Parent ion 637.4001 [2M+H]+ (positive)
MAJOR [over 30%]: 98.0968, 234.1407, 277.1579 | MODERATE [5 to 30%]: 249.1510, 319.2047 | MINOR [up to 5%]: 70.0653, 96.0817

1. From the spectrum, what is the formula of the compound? C16H23FN6
2. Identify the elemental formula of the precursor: C32H47F2N12+
3. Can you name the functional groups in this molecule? tertiary amine, aniline nitrogen, benzene ring, piperidine, aryl fluoride
4. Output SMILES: CC(C)n1nnnc1-c1ccc(NC2CCN(C)CC2)cc1F
5. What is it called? N-{3-fluoro-4-[1-(propan-2-yl)-1H-1,2,3,4-tetrazol-5-yl]phenyl}-1-methylpiperidin-4-amine
6. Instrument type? Bruker timsTOF Pro 2
7. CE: 60 eV
8. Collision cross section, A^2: 254.4
